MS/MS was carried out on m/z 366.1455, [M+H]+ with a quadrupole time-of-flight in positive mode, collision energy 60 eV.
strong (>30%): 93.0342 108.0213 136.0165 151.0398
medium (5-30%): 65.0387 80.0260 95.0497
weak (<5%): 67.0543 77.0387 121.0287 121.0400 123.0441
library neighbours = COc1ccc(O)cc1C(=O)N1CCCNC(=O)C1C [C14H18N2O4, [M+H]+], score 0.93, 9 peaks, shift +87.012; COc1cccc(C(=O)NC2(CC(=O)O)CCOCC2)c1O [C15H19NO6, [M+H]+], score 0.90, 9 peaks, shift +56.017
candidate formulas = C14H24ClF4NO3 (+0.4 ppm), C20H19N3O4 (+1.8 ppm), C16H26F2NO2PS (-2.1 ppm), C18H21F2N3OS (+2.4 ppm), C12H24ClN7O2S (-5.1 ppm); 88 CHNOPSFCl formulas within 10 ppm
formula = C20H19N3O4
precursor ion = C20H20N3O4+
groups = amide, phenol, methoxy, benzene ring
smiles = COc1ccc(O)cc1C(=O)N1Cc2ccccc2CC1c1nnc(C)o1
name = 4-methoxy-3-[3-(5-methyl-1,3,4-oxadiazol-2-yl)-1,2,3,4-tetrahydroisoquinoline-2-carbonyl]phenol
